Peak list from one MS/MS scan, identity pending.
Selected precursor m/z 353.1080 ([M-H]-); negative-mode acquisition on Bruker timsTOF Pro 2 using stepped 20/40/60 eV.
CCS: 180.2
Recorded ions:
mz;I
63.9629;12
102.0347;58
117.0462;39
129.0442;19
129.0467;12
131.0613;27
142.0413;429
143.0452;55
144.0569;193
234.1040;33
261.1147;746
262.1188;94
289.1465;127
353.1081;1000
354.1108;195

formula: C18H18N4O2S
smiles: O=S1(=O)CCCN1c1cccc(CNc2ncnc3ccccc23)c1
name: 2-(3-{[(quinazolin-4-yl)amino]methyl}phenyl)-1lambda6,2-thiazolidine-1,1-dione
